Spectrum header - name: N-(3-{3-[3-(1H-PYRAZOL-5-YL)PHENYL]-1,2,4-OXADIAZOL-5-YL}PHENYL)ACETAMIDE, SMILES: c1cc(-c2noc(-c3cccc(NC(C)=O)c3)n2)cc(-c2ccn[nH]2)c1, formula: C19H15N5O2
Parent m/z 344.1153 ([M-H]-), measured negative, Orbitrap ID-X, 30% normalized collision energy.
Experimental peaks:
Ion m/z      Intensity    annotation
======================================
302.1037     1.00         C17H12N5O-
344.1139     0.65         C19H14N5O2-
159.0553     0.31
210.0218     0.27
183.0668     0.21         C10H7N4-
168.0559     0.17         C10H6N3-
316.1083     0.16
